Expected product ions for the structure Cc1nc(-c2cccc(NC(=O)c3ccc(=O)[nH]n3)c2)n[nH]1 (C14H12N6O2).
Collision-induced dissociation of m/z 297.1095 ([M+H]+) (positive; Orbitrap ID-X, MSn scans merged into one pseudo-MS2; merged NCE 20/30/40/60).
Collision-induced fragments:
# tall
175.0979 [C9H11N4+], 297.1096 [C14H13N6O2+]
# medium
42.0339, 57.0447, 65.0385, 92.0494 [C6H6N+], 119.0603, 134.0712, 141.0294, 158.0712 [C9H8N3+], 201.0770 [C10H9N4O+], 279.0991 [C14H11N6O+]
